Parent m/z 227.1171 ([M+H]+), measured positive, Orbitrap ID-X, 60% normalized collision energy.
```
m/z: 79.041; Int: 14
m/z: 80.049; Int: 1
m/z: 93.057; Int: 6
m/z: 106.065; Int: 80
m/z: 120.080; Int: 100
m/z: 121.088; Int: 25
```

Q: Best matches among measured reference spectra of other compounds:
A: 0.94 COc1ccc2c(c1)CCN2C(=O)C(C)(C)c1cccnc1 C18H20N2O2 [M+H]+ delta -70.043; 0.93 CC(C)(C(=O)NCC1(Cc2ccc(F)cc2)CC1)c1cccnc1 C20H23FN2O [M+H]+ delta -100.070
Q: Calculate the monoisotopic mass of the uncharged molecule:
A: 226.1106
Q: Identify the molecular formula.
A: C14H14N2O
Q: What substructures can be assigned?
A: ketone; pyridine
Q: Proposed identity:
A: metyrapone
Q: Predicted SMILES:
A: c1ncccc1C(C)(C)C(=O)c1cccnc1
